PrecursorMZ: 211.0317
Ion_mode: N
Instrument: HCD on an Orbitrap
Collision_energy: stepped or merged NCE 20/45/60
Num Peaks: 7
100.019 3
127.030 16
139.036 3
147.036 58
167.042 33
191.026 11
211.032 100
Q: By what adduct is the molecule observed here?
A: [M-H]-
Q: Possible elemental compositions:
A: C4H7ClF2N6 (+0.5 ppm), C14H9Cl (-1.4 ppm), C6H13ClN2O2S (+1.7 ppm), C5H13N2O3PS (+2.5 ppm), C9H6F2N2O2 (-3.6 ppm); 6 CHNOPSFCl formulas within 5 ppm
Q: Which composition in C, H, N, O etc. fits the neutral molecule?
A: C9H6F2N2O2
Q: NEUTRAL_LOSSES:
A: FH (hydrogen fluoride) to 191.026, CO2 (carbon dioxide) to 167.042
Q: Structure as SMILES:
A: O=C(O)c1ccc2nc(C(F)F)[nH]c2c1
